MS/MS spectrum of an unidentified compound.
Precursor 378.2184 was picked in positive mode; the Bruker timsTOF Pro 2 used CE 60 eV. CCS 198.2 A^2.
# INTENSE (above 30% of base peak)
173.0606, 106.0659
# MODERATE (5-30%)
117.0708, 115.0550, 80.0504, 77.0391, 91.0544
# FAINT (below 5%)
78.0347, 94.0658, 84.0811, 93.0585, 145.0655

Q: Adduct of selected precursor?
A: [M+H]+
Q: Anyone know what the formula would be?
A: C23H27N3O2
Q: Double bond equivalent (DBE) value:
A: 12
Q: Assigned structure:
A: c1(C)c(C(=O)NC2CCN(C(C)c3ccncc3)CC2)oc2c(C)cccc12
